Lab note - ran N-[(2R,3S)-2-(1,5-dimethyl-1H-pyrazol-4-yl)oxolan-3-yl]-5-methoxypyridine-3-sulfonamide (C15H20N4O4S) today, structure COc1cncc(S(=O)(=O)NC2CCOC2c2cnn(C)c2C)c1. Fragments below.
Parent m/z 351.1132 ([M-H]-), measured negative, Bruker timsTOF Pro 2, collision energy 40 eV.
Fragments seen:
peak, mass, abundance, Ion
1, 172.007, 100, C6H6NO3S-
2, 108.044, 76, C6H6NO-
3, 351.111, 67, C15H19N4O4S-
4, 187.018, 44, C6H7N2O3S-
5, 110.024, 39, 
6, 119.037, 38, 
7, 93.022, 25, 
8, 123.055, 22, C6H7N2O-
9, 95.060, 19, C5H7N2-
10, 244.079, 15, 
11, 107.036, 10, 
12, 145.040, 9, 
13, 184.002, 9, 
14, 93.032, 8, 
15, 150.103, 4, C8H12N3-
16, 94.017, 3, 
Collision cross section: 195.5
